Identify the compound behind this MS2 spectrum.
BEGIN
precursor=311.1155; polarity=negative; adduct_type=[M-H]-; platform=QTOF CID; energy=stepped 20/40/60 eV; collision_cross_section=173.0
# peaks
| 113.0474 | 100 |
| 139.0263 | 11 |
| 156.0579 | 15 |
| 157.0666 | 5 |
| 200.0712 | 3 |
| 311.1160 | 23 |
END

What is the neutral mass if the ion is [M-H]-? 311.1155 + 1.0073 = 312.1228 Da.
Searched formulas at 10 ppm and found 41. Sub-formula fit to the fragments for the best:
C9H16N10OS -0.5 ppm, 100%
C16H16N4O3 +1.7 ppm, 100%
C13H17FN4O4 -1.9 ppm, 100%
C14H21N2O4P -3.6 ppm, 100%
Tie-break: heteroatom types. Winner C16H16N4O3 (+1.7 ppm, RDBE 11); runner-up C9H16N10OS needs more element kinds.
Fragment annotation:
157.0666 C11H9O-, loss of C5H6N4O2
139.0263 C4H3N4O2-, loss of C12H12O
113.0474 C3H5N4O-, loss of C13H10O2
Annotation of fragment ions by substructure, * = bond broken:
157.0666 *c1cccc2ccc(OC)cc12
139.0263 *C(=O)NCc1n[nH]c(=O)[nH]1
113.0474 *NCc1n[nH]c(=O)[nH]1
Structure: COc1ccc2cccc(CC(=O)NCc3n[nH]c(=O)[nH]3)c2c1 (C16H16N4O3).
